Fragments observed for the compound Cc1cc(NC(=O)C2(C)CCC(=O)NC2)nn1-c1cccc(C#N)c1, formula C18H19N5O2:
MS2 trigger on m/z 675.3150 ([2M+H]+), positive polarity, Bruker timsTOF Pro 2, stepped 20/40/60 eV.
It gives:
strong (>30%): 338.162 [C18H20N5O2+] 309.135 [C17H17N4O2+]
medium (5-30%): 199.099 [C11H11N4+] 112.076 [C6H10NO+] 281.141 [C16H17N4O+]
Ion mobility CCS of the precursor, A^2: 242.0
